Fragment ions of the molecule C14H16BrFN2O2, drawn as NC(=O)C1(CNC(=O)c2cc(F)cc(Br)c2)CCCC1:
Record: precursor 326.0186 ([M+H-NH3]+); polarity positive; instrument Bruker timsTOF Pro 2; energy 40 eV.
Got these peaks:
strong (>30%): 200.935 81.070
medium (5-30%): 217.961 172.940 79.055
